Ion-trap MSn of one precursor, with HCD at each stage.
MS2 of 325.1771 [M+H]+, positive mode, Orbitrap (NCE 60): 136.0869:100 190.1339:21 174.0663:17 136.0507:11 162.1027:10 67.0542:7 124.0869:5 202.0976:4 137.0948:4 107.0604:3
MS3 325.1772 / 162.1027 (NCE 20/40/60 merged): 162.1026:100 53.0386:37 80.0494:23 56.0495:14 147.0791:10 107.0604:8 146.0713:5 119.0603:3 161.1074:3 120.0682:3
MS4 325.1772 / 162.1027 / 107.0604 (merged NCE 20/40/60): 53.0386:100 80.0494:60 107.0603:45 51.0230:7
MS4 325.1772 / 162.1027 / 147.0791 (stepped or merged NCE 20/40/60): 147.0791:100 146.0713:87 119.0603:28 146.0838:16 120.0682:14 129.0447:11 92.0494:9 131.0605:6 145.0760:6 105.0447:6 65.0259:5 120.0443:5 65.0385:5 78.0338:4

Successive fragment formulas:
C17H21N6O+, minus C8H9N3O gives C9H12N3+, minus C3H5N gives C6H7N2+
C17H21N6O+, minus C8H9N3O gives C9H12N3+, minus CH3 gives C8H9N3+
Which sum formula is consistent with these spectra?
C17H20N6O
Structure, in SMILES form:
O=c1[nH]c2cccnc2n1C1CCN(c2cc(CC)ncn2)CC1
Name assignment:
3-[1-(6-ethylpyrimidin-4-yl)piperidin-4-yl]-1H,2H,3H-imidazo[4,5-b]pyridin-2-one
